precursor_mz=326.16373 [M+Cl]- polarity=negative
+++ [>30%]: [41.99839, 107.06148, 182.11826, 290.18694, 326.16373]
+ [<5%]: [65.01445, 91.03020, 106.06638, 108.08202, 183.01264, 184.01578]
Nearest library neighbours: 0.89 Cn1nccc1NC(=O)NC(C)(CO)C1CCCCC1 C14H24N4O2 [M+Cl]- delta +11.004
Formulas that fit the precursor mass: C16H25N3O2 (-1.2 ppm), C11H26ClN7 (+1.7 ppm), C9H25N9S (-3.6 ppm), C9H22FN9O (+4.1 ppm)
Candidate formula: C16H25N3O2
Which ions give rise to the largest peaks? 290.18694 C16H24N3O2-; 182.11826 C10H16NO2-; 107.06148 C6H7N2-; 41.99839 CNO-
Key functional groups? alcohol, urea, pyridine
Best-matching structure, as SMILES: Cc1cnccc1NC(=O)NC(C)(CO)C1CCCCC1
MS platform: Orbitrap ID-X, MSn scans merged into one pseudo-MS2
Which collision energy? stepped or merged NCE 20/30/40/60
